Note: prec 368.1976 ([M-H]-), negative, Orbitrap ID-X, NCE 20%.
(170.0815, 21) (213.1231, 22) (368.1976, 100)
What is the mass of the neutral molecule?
369.2052
Possible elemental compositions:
C21H27N3O3 (-1.0 ppm), C16H36ClN3S2 (+2.6 ppm), C21H30ClF2N (+3.8 ppm), C14H32FN5OS2 (+4.5 ppm), C15H32ClN3O5 (+5.0 ppm); 21 CHNOPSFCl formulas within 5 ppm
So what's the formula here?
C21H27N3O3
Which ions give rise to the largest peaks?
213.1231 C10H17N2O3-, 170.0815 C8H12NO3-
Structural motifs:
amide; benzene ring; indole; morpholine
Inferred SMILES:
CC(NC(=O)C1CCC1)C(=O)N1CCOCC1Cc1c[nH]c2ccccc12
